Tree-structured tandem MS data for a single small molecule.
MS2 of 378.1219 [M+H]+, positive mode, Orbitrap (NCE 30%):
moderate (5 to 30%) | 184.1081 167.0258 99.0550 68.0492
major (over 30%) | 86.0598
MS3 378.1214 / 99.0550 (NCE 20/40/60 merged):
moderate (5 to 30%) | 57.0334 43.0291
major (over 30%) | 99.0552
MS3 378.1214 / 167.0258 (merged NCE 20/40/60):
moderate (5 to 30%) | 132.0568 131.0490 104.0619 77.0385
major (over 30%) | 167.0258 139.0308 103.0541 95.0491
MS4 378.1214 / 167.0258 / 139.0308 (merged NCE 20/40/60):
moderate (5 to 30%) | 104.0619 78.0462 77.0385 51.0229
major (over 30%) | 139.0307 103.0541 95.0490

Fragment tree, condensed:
C18H21ClN3O4+, minus C14H14ClNO3 gives C4H7N2O+
C18H21ClN3O4+, minus C9H13N3O3 gives C9H8ClO+, minus CO gives C8H8Cl+
FORMULA	C18H20ClN3O4
SMILES	CCc1nnc(C2CC(O)CN2C(=O)C2COc3ccc(Cl)cc3C2)o1
